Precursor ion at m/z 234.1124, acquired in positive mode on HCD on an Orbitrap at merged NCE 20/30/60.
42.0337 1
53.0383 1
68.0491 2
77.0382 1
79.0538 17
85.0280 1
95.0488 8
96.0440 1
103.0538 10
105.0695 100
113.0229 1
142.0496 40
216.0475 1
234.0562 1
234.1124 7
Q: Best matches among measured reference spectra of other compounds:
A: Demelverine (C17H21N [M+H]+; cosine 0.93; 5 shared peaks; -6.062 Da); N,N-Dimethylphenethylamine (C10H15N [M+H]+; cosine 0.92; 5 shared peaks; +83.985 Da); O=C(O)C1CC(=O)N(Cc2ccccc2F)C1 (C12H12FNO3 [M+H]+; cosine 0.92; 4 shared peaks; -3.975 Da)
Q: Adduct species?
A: [M+H]+
Q: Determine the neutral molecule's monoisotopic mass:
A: 233.1052
Q: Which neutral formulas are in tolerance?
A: C13H15NO3 (-0.3 ppm), C11H17F2NS (+0.6 ppm), C6H15N7OS (-3.2 ppm), C7H16N5O2P (+4.1 ppm); 5 CHNOPSFCl formulas within 5 ppm
Q: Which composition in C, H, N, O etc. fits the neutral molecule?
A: C13H15NO3
Q: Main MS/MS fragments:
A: 142.0496 C6H8NO3+, 105.0695 C8H9+, 103.0538 C8H7+, 79.0538 C6H7+
Q: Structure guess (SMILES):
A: Cc1ccc(CN2CC(C(=O)O)CC2=O)cc1
